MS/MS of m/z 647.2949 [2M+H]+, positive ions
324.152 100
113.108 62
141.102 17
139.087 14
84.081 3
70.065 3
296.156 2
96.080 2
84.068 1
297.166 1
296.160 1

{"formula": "C16H19F2N3O2", "fragments": "324.152 C16H20F2N3O2+; 141.102 C7H13N2O+; 113.108 C6H13N2+", "smiles": "O=C(NCCc1cccc(F)c1F)N1CCN(C2CC2)C(=O)C1", "name": "4-cyclopropyl-N-[2-(2,3-difluorophenyl)ethyl]-3-oxopiperazine-1-carboxamide", "instrument": "Bruker timsTOF Pro 2", "collision_energy": "20/40/60 eV combined", "ccs": "234.6"}
